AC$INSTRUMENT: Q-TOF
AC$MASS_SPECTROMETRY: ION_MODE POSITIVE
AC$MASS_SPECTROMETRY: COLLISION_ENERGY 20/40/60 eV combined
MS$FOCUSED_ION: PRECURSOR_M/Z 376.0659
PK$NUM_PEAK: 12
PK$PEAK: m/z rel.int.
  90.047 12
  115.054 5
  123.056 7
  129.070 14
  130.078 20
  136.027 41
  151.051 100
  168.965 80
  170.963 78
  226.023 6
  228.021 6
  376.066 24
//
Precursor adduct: [M+H]+
Mass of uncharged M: 375.0582
Based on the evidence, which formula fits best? C17H18BrN3O2
Structural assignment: COc1ncccc1NC(=O)N1CC(Cc2ccccc2Br)C1
